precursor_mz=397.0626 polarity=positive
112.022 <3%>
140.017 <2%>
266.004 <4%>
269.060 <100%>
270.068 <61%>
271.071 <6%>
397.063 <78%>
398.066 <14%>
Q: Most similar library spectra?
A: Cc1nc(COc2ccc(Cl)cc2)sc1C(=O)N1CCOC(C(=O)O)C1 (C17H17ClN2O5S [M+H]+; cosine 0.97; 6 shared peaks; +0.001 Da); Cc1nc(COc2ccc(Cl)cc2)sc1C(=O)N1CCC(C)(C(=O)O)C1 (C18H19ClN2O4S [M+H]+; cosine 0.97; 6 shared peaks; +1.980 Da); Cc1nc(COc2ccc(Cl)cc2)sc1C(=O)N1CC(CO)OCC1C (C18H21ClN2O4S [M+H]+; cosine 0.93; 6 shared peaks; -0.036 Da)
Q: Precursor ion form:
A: [M+H]+
Q: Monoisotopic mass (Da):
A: 396.0547
Q: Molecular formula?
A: C17H17ClN2O5S
Q: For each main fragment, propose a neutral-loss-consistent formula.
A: 266.004 C12H9ClNO2S+
Q: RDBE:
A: 10
Q: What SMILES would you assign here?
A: C(Oc1ccc(Cl)cc1)c1nc(C)c(C(=O)N2CCOCC2C(=O)O)s1
Q: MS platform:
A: Bruker timsTOF Pro 2
Q: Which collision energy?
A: 20 eV
Q: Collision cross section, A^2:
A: 197.2
